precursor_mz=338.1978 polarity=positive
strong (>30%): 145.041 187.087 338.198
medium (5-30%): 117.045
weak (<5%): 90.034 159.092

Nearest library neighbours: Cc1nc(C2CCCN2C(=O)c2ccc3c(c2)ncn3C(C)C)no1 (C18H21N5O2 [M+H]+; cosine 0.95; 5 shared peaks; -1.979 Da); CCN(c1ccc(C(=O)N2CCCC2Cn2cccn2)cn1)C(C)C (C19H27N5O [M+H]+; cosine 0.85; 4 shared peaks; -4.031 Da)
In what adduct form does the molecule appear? [M+H]+
Formula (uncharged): C19H23N5O
Label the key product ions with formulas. 187.087 C11H11N2O+; 145.041 C8H5N2O+; 117.045 C7H5N2+; 90.034 C6H4N+
What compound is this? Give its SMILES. CC(C)n1cnc2cc(C(=O)N3CCCC(c4ccn[nH]4)C3)ccc21
Instrument: Bruker timsTOF Pro 2
CE: stepped 20/40/60 eV
Collision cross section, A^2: 186.1
